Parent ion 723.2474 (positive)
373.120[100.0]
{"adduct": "[2M+Na]+", "neutral_mass": "350.1300", "formula": "C17H22N2O4S", "precursor_ion": "C34H44N4NaO8S2+", "instrument": "Bruker timsTOF Pro 2", "collision_energy": "40 eV", "ccs": "252.8"}
